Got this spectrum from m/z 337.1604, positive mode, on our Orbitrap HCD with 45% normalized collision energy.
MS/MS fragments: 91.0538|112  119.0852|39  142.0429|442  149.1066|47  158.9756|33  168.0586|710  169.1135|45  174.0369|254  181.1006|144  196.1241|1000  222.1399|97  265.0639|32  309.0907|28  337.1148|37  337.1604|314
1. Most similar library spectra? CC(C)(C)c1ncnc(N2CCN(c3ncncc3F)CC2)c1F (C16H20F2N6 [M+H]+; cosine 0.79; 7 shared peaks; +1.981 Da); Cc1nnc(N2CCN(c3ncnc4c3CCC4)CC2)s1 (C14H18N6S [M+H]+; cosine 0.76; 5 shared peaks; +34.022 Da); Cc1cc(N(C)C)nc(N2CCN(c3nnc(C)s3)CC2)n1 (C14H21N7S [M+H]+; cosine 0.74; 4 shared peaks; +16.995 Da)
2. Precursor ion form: [M+H]+
3. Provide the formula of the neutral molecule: C15H21FN6S
4. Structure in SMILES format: Cc1nnc(N2CCN(c3ncnc(C(C)(C)C)c3F)CC2)s1
